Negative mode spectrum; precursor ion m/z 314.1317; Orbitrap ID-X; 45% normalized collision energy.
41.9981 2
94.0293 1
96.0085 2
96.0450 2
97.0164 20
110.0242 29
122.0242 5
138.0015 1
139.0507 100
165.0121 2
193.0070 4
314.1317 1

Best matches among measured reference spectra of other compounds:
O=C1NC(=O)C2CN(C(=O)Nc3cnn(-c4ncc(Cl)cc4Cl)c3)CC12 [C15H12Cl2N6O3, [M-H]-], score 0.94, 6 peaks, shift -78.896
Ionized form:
[M-H]-
What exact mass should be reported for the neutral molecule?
315.1394
Which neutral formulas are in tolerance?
C10H18FN9S (0.0 ppm), C9H20ClF2N7O (+1.2 ppm), C14H19F2N3O3 (-1.5 ppm), C17H18FN3O2 (+2.1 ppm), C9H25N5O3S2 (-2.9 ppm); 18 CHNOPSFCl formulas within 5 ppm
Best-fit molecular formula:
C14H19F2N3O3
Canonical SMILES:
O=C1NC(=O)C2CN(C(=O)NCC3CCCCC3(F)F)CC12
